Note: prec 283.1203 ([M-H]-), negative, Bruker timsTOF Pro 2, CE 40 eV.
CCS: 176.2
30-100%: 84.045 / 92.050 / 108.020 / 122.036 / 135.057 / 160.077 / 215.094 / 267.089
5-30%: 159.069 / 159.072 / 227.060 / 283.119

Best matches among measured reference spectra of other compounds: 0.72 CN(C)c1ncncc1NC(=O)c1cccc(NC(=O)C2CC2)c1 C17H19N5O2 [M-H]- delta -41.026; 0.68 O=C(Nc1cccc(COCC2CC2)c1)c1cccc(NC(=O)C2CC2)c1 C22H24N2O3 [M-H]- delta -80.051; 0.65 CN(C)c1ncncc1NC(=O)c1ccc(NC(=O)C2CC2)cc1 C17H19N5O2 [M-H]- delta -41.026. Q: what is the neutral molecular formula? C15H16N4O2. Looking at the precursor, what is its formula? C15H15N4O2-. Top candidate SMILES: c1ccc(NC(=O)C2CC2)cc1C(=O)Nc1ccn(C)n1.
